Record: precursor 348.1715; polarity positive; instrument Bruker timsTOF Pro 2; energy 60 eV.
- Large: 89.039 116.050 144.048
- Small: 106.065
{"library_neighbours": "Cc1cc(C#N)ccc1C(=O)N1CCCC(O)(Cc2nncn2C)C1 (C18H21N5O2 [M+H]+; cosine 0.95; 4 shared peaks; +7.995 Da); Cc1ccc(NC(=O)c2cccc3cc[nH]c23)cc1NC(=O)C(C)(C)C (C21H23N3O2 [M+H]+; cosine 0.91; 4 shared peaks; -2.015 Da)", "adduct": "[M+H]+", "formula": "C21H21N3O2", "fragments": "116.050 C8H6N+; 106.065 C7H8N+; 89.039 C7H5+", "smiles": "CCN(C(=O)c1cccc(CC#N)c1)C1CCN(c2ccccc2)C1=O"}
